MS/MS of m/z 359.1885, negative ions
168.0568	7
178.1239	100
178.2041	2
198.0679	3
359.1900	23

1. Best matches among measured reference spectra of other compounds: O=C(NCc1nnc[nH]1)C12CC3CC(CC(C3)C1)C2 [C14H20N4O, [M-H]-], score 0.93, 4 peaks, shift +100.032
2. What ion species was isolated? [M-H]-
3. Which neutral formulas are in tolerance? C22H24N4O (+2.1 ppm), C20H29N2O2P (-2.5 ppm), C18H32O5S (-3.5 ppm), C9H26F2N10OS (-6.1 ppm); 49 CHNOPSFCl formulas within 10 ppm
4. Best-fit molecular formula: C22H24N4O
5. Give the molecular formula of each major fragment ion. 178.1239 C11H16NO-; 168.0568 C10H6N3-
6. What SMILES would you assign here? N#Cc1cccc(-c2c[nH]c(CNC(=O)C34CC5CC(CC(C5)C3)C4)n2)c1
7. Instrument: Bruker timsTOF Pro 2
8. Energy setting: 40 eV
9. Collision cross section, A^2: 199.7
